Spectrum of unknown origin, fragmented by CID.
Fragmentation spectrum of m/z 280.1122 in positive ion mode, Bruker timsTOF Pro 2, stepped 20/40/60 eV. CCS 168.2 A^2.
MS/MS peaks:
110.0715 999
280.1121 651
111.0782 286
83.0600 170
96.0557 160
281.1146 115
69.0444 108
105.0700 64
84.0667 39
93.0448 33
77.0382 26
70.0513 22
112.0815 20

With [M+H]+ as the ion type, we get M = 280.1122 - 1.0073 = 279.1049.
Mass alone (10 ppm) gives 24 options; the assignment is C13H17N3O2S, error +2.8 ppm, RDBE 7.
Main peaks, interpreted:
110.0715 C5H8N3+, loss of C8H10O2S
105.0700 C8H9+, loss of C5H9N3O2S
96.0557 C4H6N3+, loss of C9H12O2S
83.0600 C4H7N2+, loss of C9H11NO2S
69.0444 C3H5N2+, loss of C10H13NO2S
Which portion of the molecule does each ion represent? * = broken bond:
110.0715 *N(C)c1cnn(C)c1
105.0700 *c1ccc(C)c(C)c1
83.0600 *c1cnn(C)c1
69.0444 *c1cnn(*)c1
Assigned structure n1cc(N(C)S(=O)(=O)c2ccc(C)c(C)c2)cn1C; molecular formula C13H17N3O2S.
